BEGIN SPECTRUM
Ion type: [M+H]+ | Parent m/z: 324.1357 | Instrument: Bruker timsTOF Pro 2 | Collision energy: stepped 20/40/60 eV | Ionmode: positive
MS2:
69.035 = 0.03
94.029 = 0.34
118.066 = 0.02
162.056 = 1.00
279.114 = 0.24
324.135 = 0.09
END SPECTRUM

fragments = 279.114 C17H15N2O2+, 162.056 C9H8NO2+, 94.029 C5H4NO+
neutral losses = CH3NO (formamide (or NH3 + CO)) to 279.114
formula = C18H17N3O3
rdbe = 12
groups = amide; aniline nitrogen; benzene ring; furan
smiles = Cc1oc(-c2ccco2)nc1CN1c2ccccc2CC1C(N)=O
name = (2S)-1-{[2-(furan-2-yl)-5-methyl-1,3-oxazol-4-yl]methyl}-2,3-dihydro-1H-indole-2-carboxamide
